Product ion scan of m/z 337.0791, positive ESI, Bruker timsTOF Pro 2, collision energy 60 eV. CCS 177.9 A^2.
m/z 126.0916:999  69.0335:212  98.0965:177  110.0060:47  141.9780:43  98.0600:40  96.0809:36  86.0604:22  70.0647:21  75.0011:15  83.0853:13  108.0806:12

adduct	[M+H]+
candidate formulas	C14H16N4O2S2 (+1.1 ppm), C14H10F6N2O (+6.2 ppm), C14H19ClFO4P (+7.4 ppm), C8H12F4N4O6 (+7.5 ppm); 111 CHNOPSFCl formulas within 10 ppm
formula	C14H16N4O2S2
precursor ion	C14H17N4O2S2+
rdbe	9
groups	amide; lactam; thiophene
name	2-(2-oxopyrrolidin-1-yl)-N-[3-(thiophen-3-yl)-1,2,4-thiadiazol-5-yl]butanamide
smiles	CCC(C(=O)Nc1nc(-c2ccsc2)ns1)N1CCCC1=O
